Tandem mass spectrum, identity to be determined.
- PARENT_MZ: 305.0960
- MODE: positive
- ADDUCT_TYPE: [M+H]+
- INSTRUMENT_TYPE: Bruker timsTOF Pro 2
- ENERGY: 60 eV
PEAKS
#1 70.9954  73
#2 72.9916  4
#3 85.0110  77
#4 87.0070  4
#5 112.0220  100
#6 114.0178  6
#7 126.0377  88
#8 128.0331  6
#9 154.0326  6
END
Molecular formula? C15H16N2O3S. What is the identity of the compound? methyl 4-[3-(2-methyl-1,3-thiazol-4-yl)propanamido]benzoate. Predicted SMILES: COC(=O)c1ccc(NC(=O)CCc2csc(C)n2)cc1.
